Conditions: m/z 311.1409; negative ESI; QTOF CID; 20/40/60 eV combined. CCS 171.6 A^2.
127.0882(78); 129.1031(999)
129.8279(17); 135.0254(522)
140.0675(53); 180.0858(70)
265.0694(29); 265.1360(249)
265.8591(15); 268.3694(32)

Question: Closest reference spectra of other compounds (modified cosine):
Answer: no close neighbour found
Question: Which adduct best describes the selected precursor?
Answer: [M+HCOO]-
Question: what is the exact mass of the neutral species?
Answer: 266.1431
Question: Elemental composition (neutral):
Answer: C14H19FN2O2
Question: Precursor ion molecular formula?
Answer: C15H20FN2O4-
Question: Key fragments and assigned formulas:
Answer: 265.1360 C14H18FN2O2-, 180.0858 C10H11FNO-, 135.0254 C8H4FO-, 129.1031 C6H13N2O-, 127.0882 C6H11N2O-
Question: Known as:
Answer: 2-[2-(4-fluorophenyl)-N-methylacetamido]-N-(propan-2-yl)acetamide
Question: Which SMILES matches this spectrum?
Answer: c1(CC(=O)N(C)CC(=O)NC(C)C)ccc(F)cc1
